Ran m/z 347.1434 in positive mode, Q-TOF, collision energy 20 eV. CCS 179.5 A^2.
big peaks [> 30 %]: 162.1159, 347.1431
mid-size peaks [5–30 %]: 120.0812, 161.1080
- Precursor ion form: [M+H]+
- Which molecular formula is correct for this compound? C18H22N2O3S
- Assigned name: 1-(2-methoxy-5-methylbenzenesulfonyl)-4-phenylpiperazine
- Top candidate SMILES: c1(OC)ccc(C)cc1S(=O)(=O)N1CCN(c2ccccc2)CC1
